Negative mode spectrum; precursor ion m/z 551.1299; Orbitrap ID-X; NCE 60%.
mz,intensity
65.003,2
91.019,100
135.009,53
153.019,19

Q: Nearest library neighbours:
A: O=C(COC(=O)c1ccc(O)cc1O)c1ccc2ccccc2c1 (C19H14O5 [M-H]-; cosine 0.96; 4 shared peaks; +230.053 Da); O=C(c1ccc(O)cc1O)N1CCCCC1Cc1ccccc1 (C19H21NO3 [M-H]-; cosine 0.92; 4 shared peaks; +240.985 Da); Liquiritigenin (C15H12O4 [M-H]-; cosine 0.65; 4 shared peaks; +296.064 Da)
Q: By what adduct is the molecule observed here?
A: [M-H]-
Q: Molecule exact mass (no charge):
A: 552.1376
Q: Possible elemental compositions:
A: C21H25N6O10P (+0.4 ppm), C28H23ClF2N4O4 (-0.7 ppm), C22H36Cl2F2O5S2 (+4.1 ppm); 368 CHNOPSFCl formulas within 5 ppm
Q: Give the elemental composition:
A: C28H23ClF2N4O4
Q: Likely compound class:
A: Benzene and substituted derivatives / Anilides
Q: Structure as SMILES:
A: Cc1cnc(Cl)nc1-c1ccc(N(Cc2ccc(CNC(=O)C(F)F)cc2)C(=O)c2ccc(O)cc2O)cc1
